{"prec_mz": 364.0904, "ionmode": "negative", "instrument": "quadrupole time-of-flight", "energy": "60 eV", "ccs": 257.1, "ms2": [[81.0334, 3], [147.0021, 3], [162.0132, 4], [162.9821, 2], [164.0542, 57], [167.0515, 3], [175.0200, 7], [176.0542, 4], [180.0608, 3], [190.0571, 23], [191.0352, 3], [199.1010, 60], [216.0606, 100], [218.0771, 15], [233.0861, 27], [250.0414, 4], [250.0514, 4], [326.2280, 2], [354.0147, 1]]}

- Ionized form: [M-H]-
- Exact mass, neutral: 365.0980
- Top-ranked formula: C15H19N5O2S2
- Structural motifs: amide, imide, urea, thioether, thiophene, pyrimidine
- Structure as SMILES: CC(Sc1nc(N)c2c3c(sc2n1)CCCCC3)C(=O)NC(N)=O
